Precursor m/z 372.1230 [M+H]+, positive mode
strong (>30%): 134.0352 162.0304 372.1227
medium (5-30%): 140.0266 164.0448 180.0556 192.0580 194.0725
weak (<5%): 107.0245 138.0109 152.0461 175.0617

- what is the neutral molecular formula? C18H18ClN5O2
- Assign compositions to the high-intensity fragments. 162.0304 C7H4N3O2+, 140.0266 C7H7ClN+, 134.0352 C6H4N3O+
- Suggested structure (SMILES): O=C(NCC1CCN(c2ccccc2Cl)C1)c1ccc2[nH]c(=O)[nH]c2n1
- Which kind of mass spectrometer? Bruker timsTOF Pro 2
- CE: 20/40/60 eV combined
- CCS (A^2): 188.8
